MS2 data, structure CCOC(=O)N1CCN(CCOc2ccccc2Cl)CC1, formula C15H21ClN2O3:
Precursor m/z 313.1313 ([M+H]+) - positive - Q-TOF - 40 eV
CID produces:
medium: 85.0754 [C4H9N2+] 114.0552 [C5H8NO2+] 155.0265 [C8H8ClO+]. tall: 70.0648 [C4H8N+] 84.0805 [C5H10N+] 113.1076 [C6H13N2+] 157.0975 [C7H13N2O2+] 241.1101 [C12H18ClN2O+].
